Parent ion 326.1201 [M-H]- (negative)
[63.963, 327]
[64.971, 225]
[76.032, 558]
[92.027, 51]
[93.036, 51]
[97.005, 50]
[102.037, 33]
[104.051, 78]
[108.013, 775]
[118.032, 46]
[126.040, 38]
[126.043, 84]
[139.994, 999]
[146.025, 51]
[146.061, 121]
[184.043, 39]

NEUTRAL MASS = 327.1253
FORMULA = C14H21N3O4S
GROUPS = amide, sulfonamide, benzene ring
SMILES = CCNC(=O)C(C)NC(=O)c1ccc(S(=O)(=O)N(C)C)cc1
INSTRUMENT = Bruker timsTOF Pro 2
COLLISION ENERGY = 60 eV
CCS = 181.8
